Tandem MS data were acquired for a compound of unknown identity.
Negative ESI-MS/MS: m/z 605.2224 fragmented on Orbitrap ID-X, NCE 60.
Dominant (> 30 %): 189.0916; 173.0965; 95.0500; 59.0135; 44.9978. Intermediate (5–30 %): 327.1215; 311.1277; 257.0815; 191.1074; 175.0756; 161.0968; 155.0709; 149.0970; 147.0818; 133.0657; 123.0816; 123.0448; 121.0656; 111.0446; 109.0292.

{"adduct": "[M+HCOO]-", "neutral_mass": "560.2258", "precursor_ion": "C30H37O13-", "fragments": "189.0916 C12H13O2-; 59.0135 C2H3O2-; 44.9978 CHO2-", "diagnostic_ions": "59.0135 = acetate or sugar cross-ring ion", "formula": "C29H36O11", "rdbe": "12", "class": "Lipids and lipid-like molecules > Prenol lipids > Triterpenoids", "groups": "ester, lactone, ketone, alcohol, methoxy, furan, epoxide", "smiles": "COC(=O)C(O)C1C(C)(C)C(OC(C)=O)C2(O)C(=O)C1(C)C1CCC3(C)C(c4ccoc4)OC(=O)CC3C13OC23"}
